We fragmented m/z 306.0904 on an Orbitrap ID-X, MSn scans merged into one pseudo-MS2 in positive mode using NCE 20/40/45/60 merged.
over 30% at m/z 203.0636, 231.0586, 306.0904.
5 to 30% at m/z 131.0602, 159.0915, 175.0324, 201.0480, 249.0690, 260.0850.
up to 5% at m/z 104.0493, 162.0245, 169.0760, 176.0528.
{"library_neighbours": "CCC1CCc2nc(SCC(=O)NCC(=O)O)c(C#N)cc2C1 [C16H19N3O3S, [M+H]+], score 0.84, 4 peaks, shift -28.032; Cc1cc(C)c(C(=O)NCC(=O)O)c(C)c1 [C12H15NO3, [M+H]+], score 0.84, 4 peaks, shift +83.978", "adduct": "[M+H]+", "neutral_mass": "305.0834", "candidate_formulas": "C14H15N3O3S (-0.9 ppm), C8H14F3N3O6 (-1.1 ppm), C17H11F4N (+1.2 ppm), C22H11NO (-3.1 ppm), C8H21Cl2N5OS (-4.1 ppm); 29 CHNOPSFCl formulas within 5 ppm", "formula": "C14H15N3O3S", "neutral_losses": "CH2O2 (formic acid (or H2O + CO)) to 260.0850; C2H5NO2 (glycine) to 231.0586", "groups": "carboxylic acid; amide; pyridine; thiophene", "smiles": "Nc1c(C(=O)NCC(=O)O)sc2nc3c(cc12)CCCC3"}
